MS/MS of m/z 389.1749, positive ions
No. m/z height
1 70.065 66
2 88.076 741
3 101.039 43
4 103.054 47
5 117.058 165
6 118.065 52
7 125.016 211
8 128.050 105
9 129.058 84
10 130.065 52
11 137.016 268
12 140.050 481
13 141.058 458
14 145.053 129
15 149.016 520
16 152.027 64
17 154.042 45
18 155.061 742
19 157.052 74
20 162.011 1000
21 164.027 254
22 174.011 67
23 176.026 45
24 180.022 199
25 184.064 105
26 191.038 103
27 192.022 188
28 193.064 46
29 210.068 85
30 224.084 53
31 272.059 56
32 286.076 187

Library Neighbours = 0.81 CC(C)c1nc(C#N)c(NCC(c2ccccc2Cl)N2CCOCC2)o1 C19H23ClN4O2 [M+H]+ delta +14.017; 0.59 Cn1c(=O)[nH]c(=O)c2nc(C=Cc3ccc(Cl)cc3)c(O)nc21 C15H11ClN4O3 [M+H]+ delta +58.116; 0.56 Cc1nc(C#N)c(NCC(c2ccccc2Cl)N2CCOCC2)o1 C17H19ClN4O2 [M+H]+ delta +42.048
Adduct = [M+H]+
Candidate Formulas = C17H34ClFO2S2 (+0.9 ppm), C20H25ClN4O2 (+2.6 ppm), C10H22F6N6O3 (+4.8 ppm), C13H30ClFN6S2 (+7.8 ppm); 105 CHNOPSFCl formulas within 10 ppm
Formula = C20H25ClN4O2
Diagnostic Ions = 125.016 = chlorobenzyl
Name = 2-tert-butyl-5-{[2-(2-chlorophenyl)-2-(morpholin-4-yl)ethyl]amino}-1,3-oxazole-4-carbonitrile
Smiles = N(CC(c1ccccc1Cl)N1CCOCC1)c1oc(C(C)(C)C)nc1C#N
Instrument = Bruker timsTOF Pro 2
Collision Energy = 60 eV
Ccs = 194.7
